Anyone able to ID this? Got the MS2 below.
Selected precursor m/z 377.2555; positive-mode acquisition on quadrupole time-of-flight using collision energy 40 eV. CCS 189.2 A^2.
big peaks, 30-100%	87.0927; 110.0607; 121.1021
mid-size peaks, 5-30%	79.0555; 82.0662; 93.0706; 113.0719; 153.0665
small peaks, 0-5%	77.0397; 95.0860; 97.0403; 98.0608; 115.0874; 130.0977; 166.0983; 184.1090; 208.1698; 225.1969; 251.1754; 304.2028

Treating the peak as [M+H]+ leaves a neutral of 377.2555 - 1.0073 = 376.2482 Da.
Formula: C20H32N4O3, +2.1 ppm, RDBE 7 (one of 24 candidates at 10 ppm).
Consistent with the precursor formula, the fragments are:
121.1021 C9H13+, loss of C11H20N4O3
113.0719 C5H9N2O+, loss of C15H24N2O2
110.0607 C6H8NO+, loss of C14H25N3O2
87.0927 C4H11N2+, loss of C16H22N2O3
82.0662 C5H8N+, loss of C15H25N3O3
What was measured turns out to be n1cc(CNC(=O)N2CCN(C(=O)CCC3CCCCC3)CC2)oc1CC, i.e. C20H32N4O3.
